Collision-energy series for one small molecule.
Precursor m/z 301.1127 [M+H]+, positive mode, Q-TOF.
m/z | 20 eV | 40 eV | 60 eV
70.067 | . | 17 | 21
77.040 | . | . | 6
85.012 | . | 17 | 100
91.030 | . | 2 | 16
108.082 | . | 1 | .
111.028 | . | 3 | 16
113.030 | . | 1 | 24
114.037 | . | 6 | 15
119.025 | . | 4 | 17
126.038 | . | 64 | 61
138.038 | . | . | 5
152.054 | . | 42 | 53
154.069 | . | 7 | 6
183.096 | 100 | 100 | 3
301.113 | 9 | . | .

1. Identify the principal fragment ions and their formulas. 183.096 C9H15N2S+, 152.054 C8H10NS+, 126.038 C6H8NS+, 119.025 C6H3N2O+, 114.037 C5H8NS+, 113.030 C5H7NS+, 111.028 C6H7S+, 91.030 C5H3N2+
2. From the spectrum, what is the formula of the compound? C15H16N4OS
3. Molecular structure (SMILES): CN(C(=O)c1ccc(C#N)[nH]1)C1CCCc2nc(C)sc21
4. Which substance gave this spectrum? 5-cyano-N-methyl-N-(2-methyl-4,5,6,7-tetrahydro-1,3-benzothiazol-7-yl)-1H-pyrrole-2-carboxamide
